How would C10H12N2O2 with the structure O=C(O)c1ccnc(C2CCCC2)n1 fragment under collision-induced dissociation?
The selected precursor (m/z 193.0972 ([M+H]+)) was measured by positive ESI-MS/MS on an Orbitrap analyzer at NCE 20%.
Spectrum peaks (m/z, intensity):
79.029 [5], 147.091 [96], 149.107 [5], 193.097 [100]
